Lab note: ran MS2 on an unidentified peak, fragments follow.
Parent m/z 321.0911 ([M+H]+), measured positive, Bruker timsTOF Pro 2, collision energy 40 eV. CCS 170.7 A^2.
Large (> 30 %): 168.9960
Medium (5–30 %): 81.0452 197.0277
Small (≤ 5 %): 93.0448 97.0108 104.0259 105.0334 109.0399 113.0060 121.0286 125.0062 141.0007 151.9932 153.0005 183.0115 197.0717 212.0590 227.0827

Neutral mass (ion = [M+H]+): 321.0911 - 1.0073 = 320.0838 Da.
Neutral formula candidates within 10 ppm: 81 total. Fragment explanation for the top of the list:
C14H14FN4O2P -0.1 ppm, 91%
C12H17FN2O5S -1.2 ppm, 99%
C15H16N2O4S +2.3 ppm, 100%
Candidate C15H16N2O4S preferred (+2.3 ppm, RDBE 9); candidates such as C12H17FN2O5S achieve the same coverage only with more heteroatom kinds.
Observed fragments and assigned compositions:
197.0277 C9H9O3S+, loss of C6H8N2O
168.9960 C7H5O3S+, loss of C8H12N2O
151.9932 C7H4O2S+, loss of C8H13N2O2
109.0399 C5H5N2O+, loss of C10H12O3S
81.0452 C4H5N2+, loss of C11H12O4S
Solution: 2-(ethanesulfonyl)-N-(2-methoxypyridin-3-yl)benzamide (C15H16N2O4S), SMILES c1ccc(C(=O)Nc2cccnc2OC)c(S(=O)(=O)CC)c1.
